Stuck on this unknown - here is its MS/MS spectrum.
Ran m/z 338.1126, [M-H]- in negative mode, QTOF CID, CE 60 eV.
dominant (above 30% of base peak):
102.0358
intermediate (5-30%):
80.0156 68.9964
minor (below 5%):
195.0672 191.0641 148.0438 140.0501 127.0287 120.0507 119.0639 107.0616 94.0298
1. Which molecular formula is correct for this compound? C16H16F3N3O2
2. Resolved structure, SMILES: CC(=O)N1CC(NC(=O)c2cccc(C#N)c2)CCC1C(F)(F)F
3. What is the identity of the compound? N-[1-acetyl-6-(trifluoromethyl)piperidin-3-yl]-3-cyanobenzamide
